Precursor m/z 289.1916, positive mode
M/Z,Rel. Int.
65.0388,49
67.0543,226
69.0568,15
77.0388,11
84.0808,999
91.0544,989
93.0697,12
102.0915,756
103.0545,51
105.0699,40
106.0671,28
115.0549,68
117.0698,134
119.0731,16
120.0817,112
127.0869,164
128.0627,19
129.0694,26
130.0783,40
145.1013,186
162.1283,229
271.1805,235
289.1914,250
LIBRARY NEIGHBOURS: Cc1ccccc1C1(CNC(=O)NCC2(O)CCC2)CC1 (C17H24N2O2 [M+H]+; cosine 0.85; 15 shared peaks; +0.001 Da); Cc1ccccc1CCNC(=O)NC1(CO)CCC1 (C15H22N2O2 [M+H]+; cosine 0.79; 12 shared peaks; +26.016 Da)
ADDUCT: [M+H]+
NEUTRAL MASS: 288.1838
CANDIDATE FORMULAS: C10H24N8S (-0.5 ppm), C17H24N2O2 (+1.9 ppm), C14H25FN2O3 (-2.1 ppm), C16H29ClO2 (-4.5 ppm), C14H28N2O2S (-9.8 ppm); 10 CHNOPSFCl formulas within 10 ppm
FORMULA: C17H24N2O2
FRAGMENTS: 102.0915 C5H12NO+, 91.0544 C7H7+, 84.0808 C5H10N+
NAME: 1-(1-cyclopropyl-2-phenylethyl)-3-[(1-hydroxycyclobutyl)methyl]urea
SMILES: O=C(NCC1(O)CCC1)NC(Cc1ccccc1)C1CC1
INSTRUMENT: Bruker timsTOF Pro 2
COLLISION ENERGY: stepped 20/40/60 eV
CCS: 167.1
